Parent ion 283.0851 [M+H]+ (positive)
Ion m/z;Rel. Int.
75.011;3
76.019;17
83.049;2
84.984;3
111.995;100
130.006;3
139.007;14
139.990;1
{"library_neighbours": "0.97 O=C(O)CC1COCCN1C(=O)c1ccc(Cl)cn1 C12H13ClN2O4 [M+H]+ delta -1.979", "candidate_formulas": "C12H7FN8 (+0.2 ppm), C13H15ClN2O3 (+2.5 ppm), C7H16ClN6O2P (+6.2 ppm), C11H19FO3S2 (+6.6 ppm), C8H15ClF4N2O2 (+7.1 ppm); 35 CHNOPSFCl formulas within 10 ppm", "formula": "C13H15ClN2O3", "fragments": "139.007 C6H4ClN2+; 111.995 C5H3ClN+; 76.019 C5H2N+; 75.011 C5HN+", "smiles": "O=C(c1ccc(Cl)cn1)N1CCOCC12CCOC2", "instrument": "Bruker timsTOF Pro 2", "collision_energy": "60 eV"}
